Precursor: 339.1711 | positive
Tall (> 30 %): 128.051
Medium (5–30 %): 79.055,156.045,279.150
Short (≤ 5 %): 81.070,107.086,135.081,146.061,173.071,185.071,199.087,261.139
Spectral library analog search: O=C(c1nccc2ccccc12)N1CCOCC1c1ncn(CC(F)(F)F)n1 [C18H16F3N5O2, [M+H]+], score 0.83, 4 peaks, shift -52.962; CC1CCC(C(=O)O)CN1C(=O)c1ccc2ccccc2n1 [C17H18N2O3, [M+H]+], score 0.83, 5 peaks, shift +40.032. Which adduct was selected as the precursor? [M+H]+. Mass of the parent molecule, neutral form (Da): 338.1630. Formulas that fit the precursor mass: C17H23FN2O4 (-1.1 ppm), C20H22N2O3 (+2.3 ppm), C20H25ClF2 (+7.5 ppm); 45 CHNOPSFCl formulas within 10 ppm. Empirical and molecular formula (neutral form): C20H22N2O3. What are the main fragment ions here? 279.150 C18H19N2O+; 156.045 C10H6NO+; 128.051 C9H6N+. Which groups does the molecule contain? ester; amide; methoxy; benzene ring; pyridine; pyrrolidine. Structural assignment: COC(=O)C1CC2CCCCC2N1C(=O)c1ccc2ccccc2n1. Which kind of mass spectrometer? Bruker timsTOF Pro 2. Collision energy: 40 eV. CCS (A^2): 179.6.
